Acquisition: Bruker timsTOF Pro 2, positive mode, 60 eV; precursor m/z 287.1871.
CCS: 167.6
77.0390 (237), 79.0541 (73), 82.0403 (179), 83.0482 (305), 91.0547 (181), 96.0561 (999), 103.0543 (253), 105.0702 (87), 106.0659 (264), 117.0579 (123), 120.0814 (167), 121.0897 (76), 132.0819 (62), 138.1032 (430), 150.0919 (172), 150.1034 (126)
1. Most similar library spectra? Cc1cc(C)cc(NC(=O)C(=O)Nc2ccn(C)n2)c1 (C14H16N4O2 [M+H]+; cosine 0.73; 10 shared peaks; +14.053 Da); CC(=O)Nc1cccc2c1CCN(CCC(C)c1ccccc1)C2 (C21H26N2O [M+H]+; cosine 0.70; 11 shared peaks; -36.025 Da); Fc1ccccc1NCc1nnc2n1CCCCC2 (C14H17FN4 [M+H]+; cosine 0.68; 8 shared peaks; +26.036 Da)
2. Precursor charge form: [M+H]+
3. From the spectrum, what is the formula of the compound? C16H22N4O
4. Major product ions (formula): 138.1032 C7H12N3+, 106.0659 C7H8N+, 96.0561 C4H6N3+
5. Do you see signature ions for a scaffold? 91.0547 = benzyl/tropylium; 77.0390 = phenyl
6. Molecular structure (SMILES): C1CCCCc2nnc(CNc3cc(CO)ccc3C)n21
